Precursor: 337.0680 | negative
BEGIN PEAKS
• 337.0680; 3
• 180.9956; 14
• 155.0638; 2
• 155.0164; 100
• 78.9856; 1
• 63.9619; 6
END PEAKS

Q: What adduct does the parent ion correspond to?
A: [M-H]-
Q: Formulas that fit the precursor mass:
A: C15H18N2O3S2 (-1.8 ppm), C15H13ClF2N4O (+2.0 ppm), C10H18F3O7P (+3.1 ppm); 54 CHNOPSFCl formulas within 5 ppm
Q: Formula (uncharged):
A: C15H18N2O3S2
Q: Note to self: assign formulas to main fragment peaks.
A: 180.9956 C8H5O3S-; 155.0164 C7H7O2S-; 63.9619 O2S-
Q: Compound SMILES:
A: CC(C)(C)c1csc(NC(=O)CS(=O)(=O)c2ccccc2)n1
Q: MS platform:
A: Orbitrap ID-X
Q: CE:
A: NCE 30
